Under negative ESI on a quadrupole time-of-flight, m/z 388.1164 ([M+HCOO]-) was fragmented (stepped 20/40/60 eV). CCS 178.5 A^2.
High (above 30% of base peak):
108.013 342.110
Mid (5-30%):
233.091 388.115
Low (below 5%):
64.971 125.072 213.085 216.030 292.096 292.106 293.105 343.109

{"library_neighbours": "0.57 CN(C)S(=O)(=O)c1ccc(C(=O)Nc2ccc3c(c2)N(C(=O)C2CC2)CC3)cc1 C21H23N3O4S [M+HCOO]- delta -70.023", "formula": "C12H20F3N3O3S", "precursor_ion": "C13H21F3N3O5S-", "fragments": "342.110 C12H19F3N3O3S-, 233.091 C10H12F3N2O-, 108.013 C2H6NO2S-", "name": "(3S,4S)-N-cyclobutyl-3-(dimethylsulfamoyl)-4-(trifluoromethyl)pyrrolidine-1-carboxamide", "smiles": "CN(C)S(=O)(=O)C1CN(C(=O)NC2CCC2)CC1C(F)(F)F"}
